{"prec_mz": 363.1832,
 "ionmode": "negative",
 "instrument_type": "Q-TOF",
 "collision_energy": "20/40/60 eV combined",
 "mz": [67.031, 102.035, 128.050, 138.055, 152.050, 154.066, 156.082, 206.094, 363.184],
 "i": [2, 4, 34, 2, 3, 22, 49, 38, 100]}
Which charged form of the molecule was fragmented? [M-H]-
neutral_monoisotopic_mass: 364.1899
Molecular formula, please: C21H24N4O2
Give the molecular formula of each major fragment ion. 206.094 C10H12N3O2-, 156.082 C11H10N-, 128.050 C9H6N-
Deduced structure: N#Cc1cccc(C2(C(=O)NC3CC(Cn4ccnc4)CC3O)CCC2)c1
